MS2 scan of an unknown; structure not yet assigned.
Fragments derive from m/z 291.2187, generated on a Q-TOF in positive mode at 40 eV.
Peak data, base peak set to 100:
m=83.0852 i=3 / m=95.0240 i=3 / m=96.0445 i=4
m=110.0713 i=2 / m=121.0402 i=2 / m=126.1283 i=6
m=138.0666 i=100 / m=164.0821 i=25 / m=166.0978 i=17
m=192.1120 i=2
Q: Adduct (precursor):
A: [M+H]+
Q: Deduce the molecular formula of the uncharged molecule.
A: C16H26N4O
Q: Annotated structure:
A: CCOc1ccnc(N2CCN(CC3CCCC3)CC2)n1
